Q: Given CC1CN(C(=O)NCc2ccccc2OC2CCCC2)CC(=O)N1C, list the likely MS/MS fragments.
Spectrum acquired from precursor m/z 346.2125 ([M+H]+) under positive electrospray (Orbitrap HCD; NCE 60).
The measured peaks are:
107.0494|100% "C7H7O+"
127.0869|34% "C6H11N2O+"
79.0543|13% "C6H7+"
95.0494|5% "C6H7O+"
70.0652|3% "C4H8N+"
69.0700|2% "C5H9+"
58.0652|2% "C3H8N+"
72.0809|2% "C4H10N+"
101.1076|2% "C5H13N2+"
129.1027|2% "C6H13N2O+"
